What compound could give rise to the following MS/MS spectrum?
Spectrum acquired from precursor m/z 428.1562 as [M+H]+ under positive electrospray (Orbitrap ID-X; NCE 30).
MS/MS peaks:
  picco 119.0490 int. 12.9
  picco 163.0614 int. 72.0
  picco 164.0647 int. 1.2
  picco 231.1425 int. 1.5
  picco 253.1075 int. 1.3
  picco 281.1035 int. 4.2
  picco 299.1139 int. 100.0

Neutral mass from [M+H]+: 428.1562 - 1.0073 = 427.1489 Da.
Within 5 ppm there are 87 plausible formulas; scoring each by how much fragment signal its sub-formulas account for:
C20H29NO5S2 +0.5 ppm, 99%
C20H21N5O6 -0.6 ppm, 99%
C16H25F3N3O5P +1.2 ppm, 100%
C14H22N9O5P +1.8 ppm, 99%
C13H24ClF2N9OS +1.9 ppm, 100%
Result: C20H21N5O6 (-0.6 ppm, RDBE 13). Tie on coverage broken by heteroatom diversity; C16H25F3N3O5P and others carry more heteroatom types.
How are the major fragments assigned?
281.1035 C15H13N4O2+, loss of C5H9NO4
163.0614 C7H7N4O+, loss of C13H15NO5
119.0490 C8H7O+, loss of C12H15N5O5
Final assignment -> Pemetrexed (disodium hemipenta, C20H21N5O6, C(CC(=O)O)C(NC(=O)c1ccc(CCC2=CN=C3NC(N)=NC(=O)C23)cc1)C(=O)O
